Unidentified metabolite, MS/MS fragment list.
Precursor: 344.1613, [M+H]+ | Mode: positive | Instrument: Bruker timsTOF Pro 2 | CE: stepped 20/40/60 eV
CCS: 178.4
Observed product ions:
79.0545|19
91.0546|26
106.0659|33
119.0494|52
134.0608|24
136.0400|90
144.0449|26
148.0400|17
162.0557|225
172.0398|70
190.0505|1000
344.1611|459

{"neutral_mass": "343.1532", "precursor_ion": "C18H22N3O4+", "fragments": "190.0505 C10H8NO3+, 172.0398 C10H6NO2+, 162.0557 C9H8NO2+, 136.0400 C7H6NO2+, 119.0494 C8H7O+", "formula": "C18H21N3O4", "rdbe": "10", "groups": "amide; lactam; benzene ring; pyrrolidine", "smiles": "CC1Oc2c(cccc2C(=O)N2CCC(N3CCCC3=O)C2)NC1=O", "name": "2-methyl-8-{2-oxo-[1,3'-bipyrrolidine]-1'-carbonyl}-3,4-dihydro-2H-1,4-benzoxazin-3-one"}
